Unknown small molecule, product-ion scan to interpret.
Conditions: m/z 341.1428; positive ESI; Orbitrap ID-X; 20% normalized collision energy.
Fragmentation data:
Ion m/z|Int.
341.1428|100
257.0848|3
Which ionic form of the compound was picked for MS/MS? [M+H]+
Monoisotopic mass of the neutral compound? 340.1358
Identify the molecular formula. C18H20N4OS
Number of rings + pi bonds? 11
Deduced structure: c1(-c2nc(SC)nc(NCC3CCCO3)c2C#N)ccc(C)cc1
